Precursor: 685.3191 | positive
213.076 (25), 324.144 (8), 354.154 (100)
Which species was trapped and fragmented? [2M+Na]+
Neutral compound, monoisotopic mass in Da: 331.1644
Empirical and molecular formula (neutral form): C16H21N5O3
Fragmentation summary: 354.154 C16H21N5NaO3+, 324.144 C15H19N5NaO2+
SMILES: CCC1(C(=O)N2CC(C)(c3nnc(-c4cn(C)cn4)o3)C2)COC1
MS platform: Bruker timsTOF Pro 2
CE: 60 eV
Collision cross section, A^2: 246.6
